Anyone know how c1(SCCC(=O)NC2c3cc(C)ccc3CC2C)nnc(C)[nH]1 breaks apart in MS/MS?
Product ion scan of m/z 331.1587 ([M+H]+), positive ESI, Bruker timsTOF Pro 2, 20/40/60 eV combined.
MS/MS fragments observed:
- 91.055:30 = C7H7+
- 105.071:214 = C8H9+
- 115.055:32 = C9H7+
- 116.029:260 = C3H6N3S+
- 117.071:57 = C9H9+
- 129.071:52 = C10H9+
- 130.079:154 = C10H10+
- 143.087:37 = C11H11+
- 145.102:999 = C11H13+
- 170.039:55 = C6H8N3OS+
- 187.066:122 = C6H11N4OS+
CCS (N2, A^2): 184.6
